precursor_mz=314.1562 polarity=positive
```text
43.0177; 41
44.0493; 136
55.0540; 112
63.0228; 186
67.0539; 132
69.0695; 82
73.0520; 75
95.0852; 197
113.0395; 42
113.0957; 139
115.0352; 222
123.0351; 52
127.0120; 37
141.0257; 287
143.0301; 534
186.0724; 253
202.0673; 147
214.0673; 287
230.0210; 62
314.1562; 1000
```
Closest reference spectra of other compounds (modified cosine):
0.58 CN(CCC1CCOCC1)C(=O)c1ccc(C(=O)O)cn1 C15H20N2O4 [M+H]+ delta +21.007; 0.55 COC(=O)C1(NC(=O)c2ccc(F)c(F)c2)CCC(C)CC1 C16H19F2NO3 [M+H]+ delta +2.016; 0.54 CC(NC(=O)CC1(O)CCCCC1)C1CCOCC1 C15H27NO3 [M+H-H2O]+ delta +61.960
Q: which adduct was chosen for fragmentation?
[M+H]+
Monoisotopic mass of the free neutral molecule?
313.1489
What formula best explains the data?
C16H21F2NO3
Precursor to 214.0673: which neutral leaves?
C6H12O
Q: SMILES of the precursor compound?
CN(CC1(C)CCOCC1)C(=O)COc1ccc(F)c(F)c1
Which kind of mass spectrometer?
Orbitrap ID-X, MSn scans merged into one pseudo-MS2
Energy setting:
stepped or merged NCE 20/30/40/60
